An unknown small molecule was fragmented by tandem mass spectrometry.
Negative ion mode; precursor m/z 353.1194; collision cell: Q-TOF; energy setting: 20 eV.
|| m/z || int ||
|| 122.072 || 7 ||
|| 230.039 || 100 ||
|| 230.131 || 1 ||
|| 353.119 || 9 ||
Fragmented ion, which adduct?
[M-H]-
Molecular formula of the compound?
C17H18N6OS
Functional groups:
amide, benzene ring, pyrimidine
Compound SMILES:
Cc1cccc(-c2nnc(Sc3cc(C)nc(C)n3)n2CC(N)=O)c1
